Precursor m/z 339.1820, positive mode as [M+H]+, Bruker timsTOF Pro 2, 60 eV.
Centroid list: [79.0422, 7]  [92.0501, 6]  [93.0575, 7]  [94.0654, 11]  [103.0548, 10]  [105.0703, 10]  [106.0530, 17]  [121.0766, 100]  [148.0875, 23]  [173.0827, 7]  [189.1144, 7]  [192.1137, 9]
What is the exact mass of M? 338.1743. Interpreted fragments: 148.0875 C8H10N3+; 121.0766 C7H9N2+; 106.0530 C6H6N2+; 105.0703 C8H9+; 103.0548 C8H7+. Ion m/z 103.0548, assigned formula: C8H7+. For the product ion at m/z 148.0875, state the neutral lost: C11H13NO2. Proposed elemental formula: C19H22N4O2. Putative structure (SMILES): Cc1ccccc1C1C(=O)NCCN1C(=O)c1cc(N(C)C)ccn1.
